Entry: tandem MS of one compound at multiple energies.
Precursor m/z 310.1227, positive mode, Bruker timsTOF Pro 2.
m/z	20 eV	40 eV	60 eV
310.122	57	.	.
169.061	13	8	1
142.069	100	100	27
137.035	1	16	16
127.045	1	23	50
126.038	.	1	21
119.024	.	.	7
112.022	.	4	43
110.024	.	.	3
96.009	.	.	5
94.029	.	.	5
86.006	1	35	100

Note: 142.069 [C7H12NS+] is the top peak at low CE, replaced by 86.006 [C3H4NS+] once the energy is high.
Ionization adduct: [M+H]+
Base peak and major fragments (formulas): 169.061 C7H9N2O3+; 142.069 C7H12NS+; 137.035 C6H5N2O2+; 127.045 C6H9NS+; 126.038 C6H8NS+; 86.006 C3H4NS+
Elemental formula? C14H19N3O3S
Suggested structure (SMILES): N1C(=O)NC(c2cnc(C(C)(C)C)s2)C(C(=O)OC)=C1C
